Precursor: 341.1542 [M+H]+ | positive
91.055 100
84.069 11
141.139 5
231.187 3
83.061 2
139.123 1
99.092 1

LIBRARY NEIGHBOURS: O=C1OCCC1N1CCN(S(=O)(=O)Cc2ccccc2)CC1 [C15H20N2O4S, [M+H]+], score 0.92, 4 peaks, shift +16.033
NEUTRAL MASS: 340.1457
FORMULA: C16H24N2O4S
DIAGNOSTIC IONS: 91.055 = benzyl/tropylium
SMILES: CCCC(C(=O)O)N1CCN(S(=O)(=O)Cc2ccccc2)CC1
NAME: 2-(4-phenylmethanesulfonylpiperazin-1-yl)pentanoic acid
INSTRUMENT: Bruker timsTOF Pro 2
COLLISION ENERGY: 40 eV
CCS: 178.5
